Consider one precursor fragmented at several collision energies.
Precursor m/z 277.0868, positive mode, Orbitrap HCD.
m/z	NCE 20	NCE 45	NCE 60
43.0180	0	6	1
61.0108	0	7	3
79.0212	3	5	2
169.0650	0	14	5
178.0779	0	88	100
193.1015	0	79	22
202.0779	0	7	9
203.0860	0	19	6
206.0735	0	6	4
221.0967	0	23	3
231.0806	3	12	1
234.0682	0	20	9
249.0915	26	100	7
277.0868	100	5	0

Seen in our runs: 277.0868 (C18H13O3+) tops the low-energy scan, 178.0779 (C14H10+) tops the high-energy scan.
Adduct	[M+H]+
Fragments	249.0915 C17H13O2+, 234.0682 C16H10O2+, 231.0806 C17H11O+, 221.0967 C16H13O+, 203.0860 C16H11+, 193.1015 C15H13+, 178.0779 C14H10+, 169.0650 C12H9O+
Formula	C18H12O3
Class	Lipids and lipid-like molecules > Prenol lipids > Diterpenoids
Smiles	Cc1coc2c1C(=O)C(=O)c1c-2ccc2c(C)cccc12
Name	Tanshinone I
Main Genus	Salvia
